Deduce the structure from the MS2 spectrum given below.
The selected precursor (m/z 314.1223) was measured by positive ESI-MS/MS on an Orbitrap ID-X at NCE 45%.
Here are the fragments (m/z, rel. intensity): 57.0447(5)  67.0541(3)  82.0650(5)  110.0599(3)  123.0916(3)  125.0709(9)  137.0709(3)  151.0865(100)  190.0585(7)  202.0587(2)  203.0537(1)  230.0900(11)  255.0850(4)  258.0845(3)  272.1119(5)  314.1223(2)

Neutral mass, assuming [M+H]+: 314.1223 - 1.0073 = 313.1150 Da.
formula_candidates=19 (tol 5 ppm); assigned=C13H14F3N5O; error=-0.1 ppm; rdbe=8
Breaking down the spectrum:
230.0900 C10H11F3N3+, loss of C3H4N2O
190.0585 C7H7F3N3+, loss of C6H8N2O
151.0865 C8H11N2O+, loss of C5H4F3N3
125.0709 C6H9N2O+, loss of C7H6F3N3
57.0447 C2H5N2+, loss of C11H10F3N3O
Fragment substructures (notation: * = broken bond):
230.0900 *C1CCCN(c2nccc(C(F)(F)F)n2)C1
151.0865 *CCCC(C*)c1nnc(C)o1
The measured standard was 2-[3-(5-methyl-1,3,4-oxadiazol-2-yl)piperidin-1-yl]-4-(trifluoromethyl)pyrimidine (C13H14F3N5O), SMILES Cc1nnc(C2CCCN(c3nccc(C(F)(F)F)n3)C2)o1.
